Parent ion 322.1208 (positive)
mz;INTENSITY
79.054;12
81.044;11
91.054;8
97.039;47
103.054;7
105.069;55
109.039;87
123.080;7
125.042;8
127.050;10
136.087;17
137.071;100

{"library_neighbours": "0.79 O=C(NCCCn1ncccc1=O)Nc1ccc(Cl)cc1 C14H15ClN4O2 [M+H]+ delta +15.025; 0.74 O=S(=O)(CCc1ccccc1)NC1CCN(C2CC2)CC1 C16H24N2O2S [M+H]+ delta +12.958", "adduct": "[M+H]+", "neutral_mass": "321.1147", "formula": "C15H19N3O3S", "precursor_ion": "C15H20N3O3S+", "groups": "sulfonamide, benzene ring", "smiles": "Cc1ccc(S(=O)(=O)NCCCn2ncccc2=O)c(C)c1", "instrument": "Orbitrap ID-X", "collision_energy": "NCE 60%"}
